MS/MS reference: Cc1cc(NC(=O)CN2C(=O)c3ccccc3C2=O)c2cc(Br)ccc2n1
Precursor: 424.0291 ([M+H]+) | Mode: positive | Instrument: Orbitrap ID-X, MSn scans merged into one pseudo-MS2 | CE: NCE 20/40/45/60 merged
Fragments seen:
intense (30-100%): 158.0837 160.0392 237.0022 424.0290
moderate (5-30%): 51.0229 77.0385 95.0490 105.0334 130.0650 131.0729 133.0283 157.0759 159.0678 237.9862 249.0022
faint (0-5%): 132.0681 143.0728 169.0760 170.0838 190.0736
